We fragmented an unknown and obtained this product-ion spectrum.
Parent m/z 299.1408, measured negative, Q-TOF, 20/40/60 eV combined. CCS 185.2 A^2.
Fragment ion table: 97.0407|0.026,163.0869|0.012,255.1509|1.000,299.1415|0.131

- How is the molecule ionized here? [M-H]-
- What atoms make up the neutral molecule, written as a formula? C17H20N2O3
- What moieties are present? carboxylic acid, tertiary amine, benzene ring, piperidine
- Structure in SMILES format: Cc1ccc(C2CCCCN2Cc2nc(C(=O)O)co2)cc1
